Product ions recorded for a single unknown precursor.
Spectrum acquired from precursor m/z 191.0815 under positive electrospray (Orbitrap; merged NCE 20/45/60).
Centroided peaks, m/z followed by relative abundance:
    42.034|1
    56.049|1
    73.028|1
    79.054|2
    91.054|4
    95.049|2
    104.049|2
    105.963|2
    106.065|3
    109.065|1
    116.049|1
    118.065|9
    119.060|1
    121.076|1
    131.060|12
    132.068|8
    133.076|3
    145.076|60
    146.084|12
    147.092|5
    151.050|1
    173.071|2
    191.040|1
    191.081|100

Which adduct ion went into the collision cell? [M+H]+
Identify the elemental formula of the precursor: C10H11N2O2+
What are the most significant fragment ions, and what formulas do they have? 146.084 C9H10N2+; 145.076 C9H9N2+; 131.060 C8H7N2+
Molecular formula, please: C10H10N2O2
Rings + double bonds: 7
Write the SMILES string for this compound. Cc1ccc2ncn(CC(=O)O)c2c1
